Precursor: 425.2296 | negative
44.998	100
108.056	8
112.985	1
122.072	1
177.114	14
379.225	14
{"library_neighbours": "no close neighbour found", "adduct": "[M+HCOO]-", "formula": "C21H28N6O", "precursor_ion": "C22H29N6O3-", "neutral_losses": "CH2O2 (formic acid from the adduct) to 379.225", "smiles": "Cc1nccc(N2CCN(C(=O)NC3CCCN(c4ccccc4)C3)CC2)n1", "instrument": "Orbitrap ID-X", "collision_energy": "merged NCE 15/20/60"}
